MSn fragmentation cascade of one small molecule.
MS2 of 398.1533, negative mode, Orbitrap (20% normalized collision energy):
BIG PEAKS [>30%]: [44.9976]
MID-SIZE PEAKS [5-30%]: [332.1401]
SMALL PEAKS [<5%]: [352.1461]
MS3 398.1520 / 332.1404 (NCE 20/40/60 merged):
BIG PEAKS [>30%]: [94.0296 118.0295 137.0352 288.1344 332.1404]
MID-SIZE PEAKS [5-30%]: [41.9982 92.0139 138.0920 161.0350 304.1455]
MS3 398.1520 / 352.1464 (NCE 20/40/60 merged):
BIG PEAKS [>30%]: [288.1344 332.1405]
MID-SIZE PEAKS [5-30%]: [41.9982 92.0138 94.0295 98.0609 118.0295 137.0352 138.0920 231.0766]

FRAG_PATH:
C18H22F2N3O5-, minus CH3FO2 gives C17H19FN3O3-
C18H22F2N3O5-, minus CH2O2 gives C17H20F2N3O3-
ADDUCT: [M+HCOO]-
FORMULA: C17H21F2N3O3
SMILES: C(F)(F)COc1cccc(C(=O)N2CCCC(C(=O)NC3CC3)C2)n1
